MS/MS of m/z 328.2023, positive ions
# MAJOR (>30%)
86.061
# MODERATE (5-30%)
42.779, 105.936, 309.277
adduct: [M+H]+
neutral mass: 327.1947
formula: C19H25N3O2
fragments: 86.061 C4H8NO+
rdbe: 9
smiles: OC1CCCC1C1COCCN1Cc1ccc(-n2cccn2)cc1
instrument: Bruker timsTOF Pro 2
collision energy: 20/40/60 eV combined
ccs: 181.9
